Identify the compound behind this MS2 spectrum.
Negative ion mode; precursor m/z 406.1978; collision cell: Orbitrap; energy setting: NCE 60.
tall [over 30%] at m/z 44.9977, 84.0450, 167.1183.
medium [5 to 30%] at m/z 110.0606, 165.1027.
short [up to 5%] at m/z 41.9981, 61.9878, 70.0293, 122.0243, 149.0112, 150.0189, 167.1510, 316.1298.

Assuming [M+HCOO]-, subtracting the adduct gives 406.1978 - 44.9982 = 361.1996 Da for the neutral.
How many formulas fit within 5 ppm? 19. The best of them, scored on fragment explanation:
C13H28N7O3P +1.3 ppm, 100%
C19H27N3O4 -1.5 ppm, 100%
C12H24FN9O3 +2.7 ppm, 100%
Coverage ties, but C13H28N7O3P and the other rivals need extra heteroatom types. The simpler C19H27N3O4 is right (-1.5 ppm; RDBE 8).
Identify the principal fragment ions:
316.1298 C16H18N3O4-, loss of C4H10O2
167.1183 C9H15N2O-, loss of C11H13NO5
165.1027 C9H13N2O-, loss of C11H15NO5
110.0606 C6H8NO-, loss of C14H20N2O5
84.0450 C4H6NO-, loss of C16H22N2O5
Structural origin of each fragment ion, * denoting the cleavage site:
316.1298 *Oc1ccc(NC(=O)N2CCC(NC(=O)C3CC3)CC2)cc1O*
167.1183 *N1CCC(NC(=O)C2CC2)CC1
165.1027 *N1CCC(NC(=O)C2CC2)CC1
84.0450 *NC(=O)C1CC1
Verdict: CCOc1cc(NC(=O)N2CCC(NC(=O)C3CC3)CC2)ccc1OC (formula C19H27N3O4).
